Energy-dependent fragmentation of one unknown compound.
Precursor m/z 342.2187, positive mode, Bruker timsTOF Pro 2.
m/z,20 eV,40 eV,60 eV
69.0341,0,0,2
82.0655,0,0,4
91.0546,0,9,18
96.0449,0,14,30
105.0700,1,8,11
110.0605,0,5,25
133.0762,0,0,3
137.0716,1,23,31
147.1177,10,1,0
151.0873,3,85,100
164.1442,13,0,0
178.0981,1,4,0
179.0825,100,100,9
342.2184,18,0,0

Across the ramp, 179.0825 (C9H11N2O2+) is the base peak at the low end and 151.0873 (C8H11N2O+) at the high end.
Question: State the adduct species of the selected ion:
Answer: [M+H]+
Question: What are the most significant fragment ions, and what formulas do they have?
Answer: 179.0825 C9H11N2O2+; 164.1442 C11H18N+; 151.0873 C8H11N2O+; 137.0716 C7H9N2O+; 110.0605 C6H8NO+; 105.0700 C8H9+; 96.0449 C5H6NO+
Question: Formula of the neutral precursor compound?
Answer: C20H27N3O2
Question: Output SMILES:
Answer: Cc1nc(C)c(CCC(=O)NC(C)C(C)(C)c2ccccc2)c(=O)[nH]1
